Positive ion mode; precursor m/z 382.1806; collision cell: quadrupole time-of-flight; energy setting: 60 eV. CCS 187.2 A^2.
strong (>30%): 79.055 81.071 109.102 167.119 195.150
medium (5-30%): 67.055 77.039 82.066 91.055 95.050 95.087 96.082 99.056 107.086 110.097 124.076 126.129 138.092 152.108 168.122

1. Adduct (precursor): [M+H]+
2. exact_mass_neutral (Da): 381.1722
3. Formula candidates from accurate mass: C18H27N3O4S (+2.9 ppm), C11H27F3N5O4P (-5.1 ppm), C13H25F2N7O2S (-6.6 ppm); 71 CHNOPSFCl formulas within 10 ppm
4. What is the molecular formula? C18H27N3O4S
5. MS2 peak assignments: 195.150 C11H19N2O+; 167.119 C9H15N2O+; 109.102 C8H13+; 81.071 C6H9+; 79.055 C6H7+
6. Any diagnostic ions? 77.039 = phenyl
7. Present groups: aniline nitrogen; sulfonamide; urea; benzene ring; piperidine
8. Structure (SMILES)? CS(=O)(=O)Nc1ccc(OCCNC(=O)N2CCC3(CCC3)CC2)cc1
